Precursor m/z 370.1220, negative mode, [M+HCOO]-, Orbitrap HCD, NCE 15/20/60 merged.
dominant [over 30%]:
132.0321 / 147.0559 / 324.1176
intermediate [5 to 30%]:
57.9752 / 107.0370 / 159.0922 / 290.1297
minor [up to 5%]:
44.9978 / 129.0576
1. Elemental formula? C18H19N3OS
2. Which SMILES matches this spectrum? COc1ccc(NC(=S)NCCc2c[nH]c3ccccc23)cc1
